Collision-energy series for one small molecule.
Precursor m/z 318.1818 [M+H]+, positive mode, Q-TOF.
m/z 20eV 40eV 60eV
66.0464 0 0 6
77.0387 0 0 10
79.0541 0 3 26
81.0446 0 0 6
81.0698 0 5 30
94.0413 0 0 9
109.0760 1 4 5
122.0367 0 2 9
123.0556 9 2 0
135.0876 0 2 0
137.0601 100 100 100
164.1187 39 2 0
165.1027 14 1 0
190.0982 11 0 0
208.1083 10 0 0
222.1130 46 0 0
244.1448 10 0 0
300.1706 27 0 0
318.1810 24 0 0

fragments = 300.1706 C17H22N3O2+, 222.1130 C12H16NO3+, 190.0982 C10H12N3O+, 165.1027 C9H13N2O+, 164.1187 C9H14N3+, 137.0601 C8H9O2+, 81.0698 C6H9+, 79.0541 C6H7+
formula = C17H23N3O3
smiles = CCc1oc(C(=O)NC2CCOC2c2cnn(CC)c2)cc1C
